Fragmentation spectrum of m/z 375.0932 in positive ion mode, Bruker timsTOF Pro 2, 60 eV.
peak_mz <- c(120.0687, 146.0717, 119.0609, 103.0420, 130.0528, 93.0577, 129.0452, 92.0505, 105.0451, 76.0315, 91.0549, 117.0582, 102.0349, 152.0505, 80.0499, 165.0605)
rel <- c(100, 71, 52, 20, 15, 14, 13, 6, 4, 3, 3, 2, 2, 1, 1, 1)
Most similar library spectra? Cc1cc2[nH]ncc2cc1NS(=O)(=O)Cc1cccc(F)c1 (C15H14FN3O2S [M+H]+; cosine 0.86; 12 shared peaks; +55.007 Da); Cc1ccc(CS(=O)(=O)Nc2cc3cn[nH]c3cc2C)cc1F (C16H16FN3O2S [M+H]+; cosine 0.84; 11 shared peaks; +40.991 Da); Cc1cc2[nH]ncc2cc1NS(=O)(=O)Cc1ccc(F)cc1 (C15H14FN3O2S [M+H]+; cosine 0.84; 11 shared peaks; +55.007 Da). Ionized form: [M+H]+. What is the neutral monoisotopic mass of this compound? 374.0849. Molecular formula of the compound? C17H15FN4O3S. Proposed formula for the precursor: C17H16FN4O3S+. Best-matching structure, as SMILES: Cc1cc2cn[nH]c2cc1NS(=O)(=O)c1cc2c(cc1F)NC(=O)CC2. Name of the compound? 7-fluoro-N-(5-methyl-1H-indazol-6-yl)-2-oxo-1,2,3,4-tetrahydroquinoline-6-sulfonamide.
